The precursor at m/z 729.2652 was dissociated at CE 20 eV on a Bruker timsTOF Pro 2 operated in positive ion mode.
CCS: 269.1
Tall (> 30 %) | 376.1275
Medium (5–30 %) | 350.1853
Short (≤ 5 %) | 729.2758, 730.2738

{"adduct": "[2M+Na]+", "formula": "C19H19N3O4", "fragments": "376.1275 C19H19N3NaO4+"}
